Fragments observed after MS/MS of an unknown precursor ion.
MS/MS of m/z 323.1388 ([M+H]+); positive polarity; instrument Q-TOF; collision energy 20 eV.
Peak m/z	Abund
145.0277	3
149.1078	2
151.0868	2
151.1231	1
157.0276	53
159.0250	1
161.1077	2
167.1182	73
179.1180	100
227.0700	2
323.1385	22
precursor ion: C14H20ClN6O+
fragments: 179.1180 C10H15N2O+; 167.1182 C9H15N2O+; 157.0276 C5H6ClN4+
formula: C14H19ClN6O
smiles: n1(CC)cc(C2OCCC2CNc2ncnc(N)c2Cl)cn1
name: rac-5-chloro-N4-{[(2R,3S)-2-(1-ethyl-1H-pyrazol-4-yl)oxolan-3-yl]methyl}pyrimidine-4,6-diamine
